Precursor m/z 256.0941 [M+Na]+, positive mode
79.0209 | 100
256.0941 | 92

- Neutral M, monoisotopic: 233.1052
- Candidate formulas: C13H15NO3 (-1.3 ppm), C7H16N5O2P (+3.1 ppm), C8H15F4NO2 (+4.2 ppm); 6 CHNOPSFCl formulas within 5 ppm
- Formula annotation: C13H15NO3
- Which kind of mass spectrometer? Orbitrap ID-X
- Collision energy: NCE 30
